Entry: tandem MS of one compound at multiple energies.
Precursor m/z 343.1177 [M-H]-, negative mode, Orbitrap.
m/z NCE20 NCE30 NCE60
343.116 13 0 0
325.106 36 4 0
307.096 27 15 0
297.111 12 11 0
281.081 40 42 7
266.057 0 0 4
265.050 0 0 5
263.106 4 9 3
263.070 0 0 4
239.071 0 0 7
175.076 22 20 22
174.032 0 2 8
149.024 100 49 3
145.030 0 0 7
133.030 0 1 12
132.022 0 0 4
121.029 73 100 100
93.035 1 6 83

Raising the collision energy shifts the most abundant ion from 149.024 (C8H5O3-) to 121.029 (C7H5O2-).
From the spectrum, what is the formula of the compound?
C19H20O6
Chemical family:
Benzenoids / Tetralins
Candidate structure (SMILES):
CC1CC(=O)C2=C(C1)CC(O)C1(O)C2C(=O)c2cccc(O)c2C1O
What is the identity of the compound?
Elmycin A
